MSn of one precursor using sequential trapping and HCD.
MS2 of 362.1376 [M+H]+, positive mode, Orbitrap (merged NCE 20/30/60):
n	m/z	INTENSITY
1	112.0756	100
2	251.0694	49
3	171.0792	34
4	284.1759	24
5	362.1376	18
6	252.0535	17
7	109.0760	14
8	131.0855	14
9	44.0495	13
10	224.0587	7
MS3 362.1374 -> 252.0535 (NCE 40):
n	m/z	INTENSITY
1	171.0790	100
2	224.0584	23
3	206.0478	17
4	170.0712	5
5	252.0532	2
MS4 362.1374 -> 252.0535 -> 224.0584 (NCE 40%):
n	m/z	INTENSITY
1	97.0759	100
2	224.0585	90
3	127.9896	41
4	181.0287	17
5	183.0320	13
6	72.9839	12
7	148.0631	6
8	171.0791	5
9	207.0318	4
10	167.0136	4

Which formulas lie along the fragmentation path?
C17H21ClN5O2+ -(C6H10N2)-> C11H11ClN3O2+ -(CO)-> C10H11ClN3O+
State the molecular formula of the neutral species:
C17H20ClN5O2
Output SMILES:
Cc1cc(C)n(-c2ccc(Cl)c(C(=O)NC3CCN(C)C(=O)C3)n2)n1
Name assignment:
3-chloro-6-(3,5-dimethyl-1H-pyrazol-1-yl)-N-(1-methyl-2-oxopiperidin-4-yl)pyridine-2-carboxamide
